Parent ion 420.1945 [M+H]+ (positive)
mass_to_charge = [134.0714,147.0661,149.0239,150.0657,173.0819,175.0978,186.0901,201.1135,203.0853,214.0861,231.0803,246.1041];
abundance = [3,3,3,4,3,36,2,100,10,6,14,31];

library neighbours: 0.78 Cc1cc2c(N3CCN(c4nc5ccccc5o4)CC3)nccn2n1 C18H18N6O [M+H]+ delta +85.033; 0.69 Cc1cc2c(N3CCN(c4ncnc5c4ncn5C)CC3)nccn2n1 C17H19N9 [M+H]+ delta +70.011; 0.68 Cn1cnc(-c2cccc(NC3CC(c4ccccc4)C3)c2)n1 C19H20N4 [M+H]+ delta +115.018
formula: C22H22FN7O
smiles: c1(OC)ccc(-c2ncnc(N3CCN(c4nccn5nc(C)cc45)CC3)c2F)cc1
instrument: Orbitrap ID-X
collision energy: NCE 60
